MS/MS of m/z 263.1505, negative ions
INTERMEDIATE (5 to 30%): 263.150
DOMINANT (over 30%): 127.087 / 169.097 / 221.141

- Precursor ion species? [M-H]-
- Monoisotopic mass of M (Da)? 264.1586
- Formula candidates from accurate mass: C13H28OS2 (-1.4 ppm), C13H20N4O2 (-3.2 ppm), C11H19F3N4 (+6.0 ppm), C10H21FN4O3 (-7.5 ppm), C11H25N2O3P (-9.5 ppm); 9 CHNOPSFCl formulas within 10 ppm
- Which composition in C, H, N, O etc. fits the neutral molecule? C13H20N4O2
- Ion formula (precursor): C13H19N4O2-
- Assign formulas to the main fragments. 221.141 C11H17N4O-; 169.097 C8H13N2O2-; 127.087 C6H11N2O-
- What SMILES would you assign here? CC(=O)N1CCC(C)(C(=O)NCc2c[nH]nc2C)C1
- Instrument: Bruker timsTOF Pro 2
- Collision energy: 20 eV
- Collision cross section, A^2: 175.0
